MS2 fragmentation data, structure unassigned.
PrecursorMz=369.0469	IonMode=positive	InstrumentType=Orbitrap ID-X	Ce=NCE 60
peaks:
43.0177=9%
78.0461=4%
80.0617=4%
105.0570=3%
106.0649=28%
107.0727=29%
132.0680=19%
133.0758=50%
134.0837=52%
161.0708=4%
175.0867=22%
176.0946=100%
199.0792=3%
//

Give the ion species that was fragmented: [M+H]+. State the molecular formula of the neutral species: C16H14ClFN2O3S. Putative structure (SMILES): CC(=O)N1Cc2ccc(NS(=O)(=O)c3cc(F)cc(Cl)c3)cc2C1.
